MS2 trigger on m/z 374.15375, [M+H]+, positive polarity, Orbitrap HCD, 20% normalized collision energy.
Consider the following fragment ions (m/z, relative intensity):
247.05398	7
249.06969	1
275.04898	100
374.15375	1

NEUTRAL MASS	373.1460
PRECURSOR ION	C19H24N3O3S+
FRAGMENTS	275.04898 C13H11N2O3S+, 247.05398 C12H11N2O2S+
FORMULA	C19H23N3O3S
RDBE	10
GROUPS	amide; methoxy; thioether; benzene ring
SMILES	O=c1c(SCC(=O)NC2CCCCC2)nccn1-c1ccccc1OC
